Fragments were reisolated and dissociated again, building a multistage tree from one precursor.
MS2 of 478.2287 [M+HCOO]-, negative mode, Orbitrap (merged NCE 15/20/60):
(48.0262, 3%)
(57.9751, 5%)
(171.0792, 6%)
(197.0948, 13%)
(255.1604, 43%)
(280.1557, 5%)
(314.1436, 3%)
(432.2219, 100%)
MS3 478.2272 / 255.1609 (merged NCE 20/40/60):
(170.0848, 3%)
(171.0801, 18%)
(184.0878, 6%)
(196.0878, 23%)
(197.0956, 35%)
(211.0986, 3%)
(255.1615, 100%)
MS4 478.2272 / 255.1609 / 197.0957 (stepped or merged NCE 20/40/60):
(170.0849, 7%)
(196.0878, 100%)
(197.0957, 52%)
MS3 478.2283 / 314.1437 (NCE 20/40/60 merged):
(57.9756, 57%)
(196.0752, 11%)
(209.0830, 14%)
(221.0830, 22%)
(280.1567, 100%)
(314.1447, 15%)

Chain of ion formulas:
C26H32N5O2S-, minus C11H13NO2S gives C15H19N4-, minus C3H8N gives C12H11N3-
C26H32N5O2S-, minus C10H12O2 gives C16H20N5S-
Molecular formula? C25H31N5S. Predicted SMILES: Cc1cccc(CCNC(=S)Nc2ccc3nc(N4CCN(C)CC4)cc(C)c3c2)c1. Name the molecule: 3-[4-METHYL-2-(4-METHYLPIPERAZIN-1-YL)QUINOLIN-6-YL]-1-[2-(3-METHYLPHENYL)ETHYL]THIOUREA.
